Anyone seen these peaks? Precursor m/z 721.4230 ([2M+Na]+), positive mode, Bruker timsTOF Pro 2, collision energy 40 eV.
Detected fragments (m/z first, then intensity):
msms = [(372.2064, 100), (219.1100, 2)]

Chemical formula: C19H28FN3O2. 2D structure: CC(c1ccccc1F)N(C)C(=O)NCCC(=O)N1CCCCCC1.
